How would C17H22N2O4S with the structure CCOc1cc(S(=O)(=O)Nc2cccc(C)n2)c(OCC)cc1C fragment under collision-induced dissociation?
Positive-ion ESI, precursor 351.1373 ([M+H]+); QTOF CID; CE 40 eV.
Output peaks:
strong (>30%): 151.076 139.039 123.044
medium (5-30%): 171.012 95.086 136.052 123.081 124.052
CCS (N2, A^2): 183.1
